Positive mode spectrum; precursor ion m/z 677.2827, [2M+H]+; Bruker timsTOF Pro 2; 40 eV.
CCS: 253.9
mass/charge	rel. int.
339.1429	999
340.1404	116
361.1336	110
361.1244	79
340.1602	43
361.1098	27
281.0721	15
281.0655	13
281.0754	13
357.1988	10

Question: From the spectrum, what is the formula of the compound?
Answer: C18H18N4O3
Question: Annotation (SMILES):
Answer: CC(NC(=O)CCc1ccc2c(c1)OCO2)c1nnc2ccccn12
